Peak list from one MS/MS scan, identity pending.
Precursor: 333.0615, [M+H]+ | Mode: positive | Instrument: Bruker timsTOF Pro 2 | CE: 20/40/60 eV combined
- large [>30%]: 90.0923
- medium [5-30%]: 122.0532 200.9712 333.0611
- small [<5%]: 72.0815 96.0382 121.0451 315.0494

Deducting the [M+H]+ adduct from the precursor gives 333.0615 - 1.0073 = 332.0542 Da.
Elemental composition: C13H18BrFN2O2, +2.0 ppm, RDBE 5.
Taking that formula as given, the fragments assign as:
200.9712 C8H7BrF+, loss of C5H12N2O2
122.0532 C8H7F+, loss of C5H12BrN2O2
90.0923 C4H12NO+, loss of C9H7BrFNO
The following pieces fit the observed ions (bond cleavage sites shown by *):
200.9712 *CCc1ccc(F)c(Br)c1
122.0532 *CCc1ccc(F)c(*)c1
90.0923 *NC(CC)CO
The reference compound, CCC(CO)NC(=O)NCCc1ccc(F)c(Br)c1, has the formula C13H18BrFN2O2.
